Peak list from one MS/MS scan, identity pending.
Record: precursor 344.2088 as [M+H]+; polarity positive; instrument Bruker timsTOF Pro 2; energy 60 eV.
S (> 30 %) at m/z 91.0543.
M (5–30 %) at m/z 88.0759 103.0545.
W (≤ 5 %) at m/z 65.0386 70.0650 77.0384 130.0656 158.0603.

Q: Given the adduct [M+H]+, what is the neutral mass? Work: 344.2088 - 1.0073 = 343.2015 Da.
Accurate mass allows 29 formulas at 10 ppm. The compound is C18H25N5O2 (+2.0 ppm, 9 rings plus double bonds).
Peak-by-peak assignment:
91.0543 C7H7+, loss of C11H19N5O2; benzyl/tropylium
88.0759 C4H10NO+, loss of C14H16N4O
65.0386 C5H5+, loss of C13H21N5O2
Structural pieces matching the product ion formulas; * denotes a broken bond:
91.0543 *Cc1ccccc1
88.0759 *N1CCOCC1
Note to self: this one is CC(C)(CNC(=O)c1cn(Cc2ccccc2)nn1)N1CCOCC1, C18H25N5O2.
